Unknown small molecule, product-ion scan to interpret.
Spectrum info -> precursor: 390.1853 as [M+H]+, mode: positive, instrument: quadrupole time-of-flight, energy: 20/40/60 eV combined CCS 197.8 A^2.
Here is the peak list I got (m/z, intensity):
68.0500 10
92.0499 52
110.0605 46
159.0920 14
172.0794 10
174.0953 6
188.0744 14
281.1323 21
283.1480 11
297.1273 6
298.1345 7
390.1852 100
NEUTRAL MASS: 389.1773
PRECURSOR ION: C20H28N3O3S+
FRAGMENTS: 281.1323 C14H21N2O2S+, 110.0605 C6H8NO+, 92.0499 C6H6N+
FORMULA: C20H27N3O3S
RDBE: 9
GROUPS: tertiary amine, benzene ring, morpholine
SMILES: Cc1noc(C)c1CN1CCOC2(CCS(=O)(=Nc3ccccc3)CC2)C1
